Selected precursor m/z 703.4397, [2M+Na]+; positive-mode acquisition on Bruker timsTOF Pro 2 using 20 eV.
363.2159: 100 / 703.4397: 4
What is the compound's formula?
C20H28N4O
